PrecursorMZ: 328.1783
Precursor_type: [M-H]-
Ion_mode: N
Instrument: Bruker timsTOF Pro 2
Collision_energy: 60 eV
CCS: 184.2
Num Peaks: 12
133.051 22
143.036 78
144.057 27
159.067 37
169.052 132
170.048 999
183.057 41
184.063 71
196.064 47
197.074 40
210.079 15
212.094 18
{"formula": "C17H23N5O2", "smiles": "OCC1CC(Nc2nc3cccnc3nc2NC2CC(CO)C2)C1"}
